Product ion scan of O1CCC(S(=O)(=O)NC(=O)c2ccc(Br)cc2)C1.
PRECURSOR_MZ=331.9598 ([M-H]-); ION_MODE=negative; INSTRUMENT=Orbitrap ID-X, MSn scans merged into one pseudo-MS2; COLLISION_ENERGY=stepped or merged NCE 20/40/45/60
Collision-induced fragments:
41.9982:12;78.9183:58;197.9555:13;260.9094:2;331.9591:100
